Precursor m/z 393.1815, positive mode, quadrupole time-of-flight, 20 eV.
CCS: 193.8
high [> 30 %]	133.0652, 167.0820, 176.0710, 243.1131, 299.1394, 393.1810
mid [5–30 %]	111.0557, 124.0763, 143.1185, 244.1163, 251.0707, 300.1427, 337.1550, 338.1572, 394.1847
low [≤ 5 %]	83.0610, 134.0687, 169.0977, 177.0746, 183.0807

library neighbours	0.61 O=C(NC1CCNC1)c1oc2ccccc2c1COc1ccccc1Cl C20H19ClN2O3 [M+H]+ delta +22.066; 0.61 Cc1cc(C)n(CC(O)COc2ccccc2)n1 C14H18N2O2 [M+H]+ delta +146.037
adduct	[M+H]+
candidate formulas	C23H24N2O4 (+1.6 ppm), C10H26F2N8O4S (-6.0 ppm), C19H30ClFO5 (-6.0 ppm), C23H27ClF2O (+6.1 ppm), C17H29ClN2O6 (+7.2 ppm); 110 CHNOPSFCl formulas within 10 ppm
formula	C23H24N2O4
name	3-(phenoxymethyl)-N-(1-propanoylpyrrolidin-3-yl)-1-benzofuran-2-carboxamide
smiles	CCC(=O)N1CCC(NC(=O)c2oc3ccccc3c2COc2ccccc2)C1
